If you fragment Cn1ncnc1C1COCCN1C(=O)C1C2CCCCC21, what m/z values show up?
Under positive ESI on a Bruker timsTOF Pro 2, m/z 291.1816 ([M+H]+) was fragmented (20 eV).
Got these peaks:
79.0548	6	C6H7+
84.0560	2	C3H6N3+
95.0860	16	C7H11+
123.0808	100	C8H11O+
169.1086	33	C7H13N4O+
291.1819	55	C15H23N4O2+
Ion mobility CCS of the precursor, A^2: 171.6
